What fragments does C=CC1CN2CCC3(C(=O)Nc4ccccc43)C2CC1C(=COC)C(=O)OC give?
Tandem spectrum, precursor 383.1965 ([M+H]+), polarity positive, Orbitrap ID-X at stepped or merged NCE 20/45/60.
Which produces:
0-5%: [115.0541 [C9H7+] / 351.1699 [C21H23N2O3+]]
5-30%: [56.0493 [C3H6N+] / 70.0649 [C4H8N+] / 108.0805 [C7H10N+] / 118.0649 [C8H8N+] / 132.0443 [C8H6NO+] / 132.0806 [C9H10N+] / 142.0650 [C10H8N+] / 144.0807 [C10H10N+] / 192.1020 [C11H14NO2+] / 215.1180 [C13H15N2O+] / 224.1282 [C12H18NO3+] / 267.1493 [C17H19N2O+]]
30-100%: [160.0755 [C10H10NO+] / 383.1963 [C22H27N2O4+]]
